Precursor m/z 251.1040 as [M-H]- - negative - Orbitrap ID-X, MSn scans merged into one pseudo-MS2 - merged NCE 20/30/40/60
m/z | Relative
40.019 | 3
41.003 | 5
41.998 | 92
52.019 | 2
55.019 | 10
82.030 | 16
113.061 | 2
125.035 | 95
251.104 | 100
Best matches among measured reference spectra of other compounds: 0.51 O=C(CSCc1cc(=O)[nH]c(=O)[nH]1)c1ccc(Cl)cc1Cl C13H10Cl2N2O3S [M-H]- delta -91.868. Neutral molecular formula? C12H16N2O4. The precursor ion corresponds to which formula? C12H15N2O4-. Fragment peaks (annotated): 125.035 C5H5N2O2-, 82.030 C4H4NO-, 55.019 C3H3O-, 41.998 CNO-, 41.003 C2HO-. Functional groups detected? carboxylic acid; amide. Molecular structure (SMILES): C(CNC(=O)c1ocnc1C)(CC1CC1)C(=O)O.
